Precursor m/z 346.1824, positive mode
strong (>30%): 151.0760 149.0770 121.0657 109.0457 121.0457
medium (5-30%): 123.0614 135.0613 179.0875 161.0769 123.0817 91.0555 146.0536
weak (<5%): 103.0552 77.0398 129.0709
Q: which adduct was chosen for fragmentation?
[M+H]+
What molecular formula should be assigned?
C20H24FNO3
Assign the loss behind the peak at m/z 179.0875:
C9H13NO2
Resolved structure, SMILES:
COc1ccc(OC)cc1CNC1(c2ccc(F)cc2)CCOCC1
Instrument:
Bruker timsTOF Pro 2
Which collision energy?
40 eV
CCS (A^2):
180.4
